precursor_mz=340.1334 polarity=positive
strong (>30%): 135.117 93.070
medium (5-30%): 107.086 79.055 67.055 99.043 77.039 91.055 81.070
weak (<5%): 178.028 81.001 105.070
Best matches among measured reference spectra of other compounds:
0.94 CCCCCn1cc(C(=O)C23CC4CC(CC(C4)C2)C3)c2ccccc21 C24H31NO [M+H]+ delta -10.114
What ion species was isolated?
[M+H]+
Neutral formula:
C15H21N3O4S
To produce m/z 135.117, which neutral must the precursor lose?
C5H7N3O4S
Suggested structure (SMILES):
CS(=O)(=O)Cc1noc(NC(=O)C2C3CC4CC(C3)CC2C4)n1
Record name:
N-[3-(methanesulfonylmethyl)-1,2,4-oxadiazol-5-yl]adamantane-2-carboxamide
MS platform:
Bruker timsTOF Pro 2
Which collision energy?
60 eV
CCS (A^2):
182.8
